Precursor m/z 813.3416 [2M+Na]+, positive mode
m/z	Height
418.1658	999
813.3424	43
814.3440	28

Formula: C21H22FN5O2
Instrument: Bruker timsTOF Pro 2
Collision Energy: stepped 20/40/60 eV
Ccs: 284.5
